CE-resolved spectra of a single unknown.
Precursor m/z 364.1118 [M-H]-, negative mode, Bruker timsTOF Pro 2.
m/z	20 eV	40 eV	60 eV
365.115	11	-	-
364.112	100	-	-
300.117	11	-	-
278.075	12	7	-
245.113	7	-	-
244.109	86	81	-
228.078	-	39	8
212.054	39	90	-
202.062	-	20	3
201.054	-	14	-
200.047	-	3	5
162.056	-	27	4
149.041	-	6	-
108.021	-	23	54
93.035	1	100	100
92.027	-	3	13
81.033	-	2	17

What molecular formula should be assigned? C17H17F2N3O4. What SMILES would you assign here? CC(C)(C(=O)O)n1ccc(NC(=O)c2ccc(OC3CC3(F)F)cc2)n1.
